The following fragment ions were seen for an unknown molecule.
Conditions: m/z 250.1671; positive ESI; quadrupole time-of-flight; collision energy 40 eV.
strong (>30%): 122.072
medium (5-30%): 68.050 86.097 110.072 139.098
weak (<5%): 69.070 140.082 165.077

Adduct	[M+H]+
Neutral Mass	249.1590
Precursor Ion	C12H20N5O+
Fragments	139.098 C6H11N4+; 122.072 C6H8N3+; 68.050 C4H6N+
Formula	C12H19N5O
Rdbe	6
Groups	urea
Smiles	CC1(C)CC1NC(=O)NCc1nc(C2CC2)n[nH]1
